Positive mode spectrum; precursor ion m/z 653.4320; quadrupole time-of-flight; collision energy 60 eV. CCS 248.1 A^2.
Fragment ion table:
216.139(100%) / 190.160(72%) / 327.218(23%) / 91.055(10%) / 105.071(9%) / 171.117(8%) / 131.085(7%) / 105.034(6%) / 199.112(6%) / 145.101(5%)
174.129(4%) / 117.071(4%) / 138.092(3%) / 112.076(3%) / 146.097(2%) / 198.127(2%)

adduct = [2M+H]+
neutral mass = 326.2107
formula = C19H26N4O
fragments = 327.218 C19H27N4O+, 216.139 C14H18NO+, 199.112 C14H15O+, 190.160 C13H20N+, 171.117 C13H15+, 131.085 C10H11+, 105.071 C8H9+, 91.055 C7H7+
smiles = CC1(c2ccccc2)CCCN(C(=O)NCCc2cn[nH]c2)CC1
